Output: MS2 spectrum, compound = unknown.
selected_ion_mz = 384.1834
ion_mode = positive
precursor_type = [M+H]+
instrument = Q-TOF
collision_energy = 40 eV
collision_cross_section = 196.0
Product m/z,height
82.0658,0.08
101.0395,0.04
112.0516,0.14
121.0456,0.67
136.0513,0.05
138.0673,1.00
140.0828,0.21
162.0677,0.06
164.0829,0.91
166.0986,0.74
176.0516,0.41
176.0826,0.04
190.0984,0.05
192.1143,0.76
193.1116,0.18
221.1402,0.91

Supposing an [M+H]+ ion, M works out to 384.1834 - 1.0073 = 383.1761 Da.
Of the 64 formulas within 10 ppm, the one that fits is C20H22FN5O2 (+1.0 ppm, RDBE 12).
Annotated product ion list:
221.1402 C11H17N4O+, loss of C9H6FNO
193.1116 C11H14FN2+, loss of C9H9N3O2
176.0516 C10H7FNO+, loss of C10H16N4O
82.0658 C5H8N+, loss of C15H15FN4O2
Fragment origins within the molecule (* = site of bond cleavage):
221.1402 *CN1CCN(c2nccc(OCC)n2)CC1
176.0516 *Cc1ncc(-c2ccccc2F)o1
Compound: 4-ethoxy-2-(4-{[5-(2-fluorophenyl)-1,3-oxazol-2-yl]methyl}piperazin-1-yl)pyrimidine. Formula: C20H22FN5O2. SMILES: CCOc1ccnc(N2CCN(Cc3ncc(-c4ccccc4F)o3)CC2)n1.
